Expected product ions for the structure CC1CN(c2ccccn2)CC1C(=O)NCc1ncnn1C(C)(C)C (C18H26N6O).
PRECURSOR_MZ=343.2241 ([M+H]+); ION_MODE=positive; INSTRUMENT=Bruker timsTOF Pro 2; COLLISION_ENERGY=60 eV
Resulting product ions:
78.034:0.41
107.061:0.43
119.061:0.21
144.081:0.31
145.077:0.25
146.084:0.30
156.069:0.24
159.092:0.15
161.108:0.54
171.092:1.00
174.079:0.18
189.102:0.52
Ion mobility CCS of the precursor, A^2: 182.2
